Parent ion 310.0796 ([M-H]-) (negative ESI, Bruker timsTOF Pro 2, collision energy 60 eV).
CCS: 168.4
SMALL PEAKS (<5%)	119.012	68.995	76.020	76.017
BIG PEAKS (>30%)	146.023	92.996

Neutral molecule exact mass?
311.0882
What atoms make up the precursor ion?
C14H11F3N3O2-
Assigned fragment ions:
146.023 C6H3F3N-
m/z 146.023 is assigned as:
C6H3F3N-
The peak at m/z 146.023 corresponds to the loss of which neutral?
C8H8N2O2
Composition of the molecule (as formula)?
C14H12F3N3O2
What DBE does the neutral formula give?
9
Substructure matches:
amide, methoxy, pyridine, trifluoromethyl
Top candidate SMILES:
COc1ncc(C)cc1NC(=O)c1cccnc1C(F)(F)F
